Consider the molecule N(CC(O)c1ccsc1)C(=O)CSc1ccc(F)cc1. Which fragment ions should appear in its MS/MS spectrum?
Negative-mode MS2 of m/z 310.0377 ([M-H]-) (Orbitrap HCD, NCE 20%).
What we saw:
- 41.9979 -> 38 CNO-
- 72.9746 -> 28 C2HOS-
- 90.9851 -> 100
- 98.0239 -> 4 C4H4NO2-
- 127.0012 -> 85 C6H4FS-
- 127.9751 -> 3
- 138.0007 -> 4
- 140.0165 -> 10 C6H6NOS-
- 141.0168 -> 17 C7H6FS-
- 142.9982 -> 6
- 168.0111 -> 48 C7H6NO2S-
- 226.0325 -> 7
- 310.0357 -> 16 C14H13FNO2S2-
